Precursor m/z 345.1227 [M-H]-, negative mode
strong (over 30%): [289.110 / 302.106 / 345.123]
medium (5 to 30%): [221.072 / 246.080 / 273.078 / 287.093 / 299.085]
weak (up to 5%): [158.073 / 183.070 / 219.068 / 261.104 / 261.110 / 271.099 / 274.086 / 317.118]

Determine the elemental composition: C17H14N8O. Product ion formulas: 246.080 C14H8N5-. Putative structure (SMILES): Cc1nc(-c2cccc(C(=O)Nc3cccc(-c4nnn[nH]4)c3)c2)n[nH]1. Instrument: Bruker timsTOF Pro 2. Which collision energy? 20 eV. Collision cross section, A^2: 177.3.
